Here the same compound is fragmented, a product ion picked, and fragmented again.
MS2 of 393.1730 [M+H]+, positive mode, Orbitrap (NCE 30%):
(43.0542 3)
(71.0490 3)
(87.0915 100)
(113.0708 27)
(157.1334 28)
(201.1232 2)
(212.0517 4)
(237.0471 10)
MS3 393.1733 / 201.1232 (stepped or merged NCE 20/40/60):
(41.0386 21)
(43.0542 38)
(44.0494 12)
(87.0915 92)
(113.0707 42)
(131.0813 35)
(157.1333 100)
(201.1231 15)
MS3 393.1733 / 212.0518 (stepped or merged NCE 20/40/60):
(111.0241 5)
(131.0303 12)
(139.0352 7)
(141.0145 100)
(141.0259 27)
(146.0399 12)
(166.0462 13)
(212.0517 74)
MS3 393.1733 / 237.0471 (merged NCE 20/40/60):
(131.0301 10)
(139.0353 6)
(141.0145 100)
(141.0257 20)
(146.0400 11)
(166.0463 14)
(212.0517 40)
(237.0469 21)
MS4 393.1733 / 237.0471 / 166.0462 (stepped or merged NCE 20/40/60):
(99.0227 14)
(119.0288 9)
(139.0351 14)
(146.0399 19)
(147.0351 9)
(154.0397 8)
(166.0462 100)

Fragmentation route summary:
C19H23F2N4O3+, minus C8H16N2O gives C11H7F2N2O2+, minus C2HNO2 gives C9H6F2N+
formula: C19H22F2N4O3
smiles: CC(C)C(=O)N1CCN(C(=O)NCc2cc(-c3ccc(F)cc3F)on2)CC1
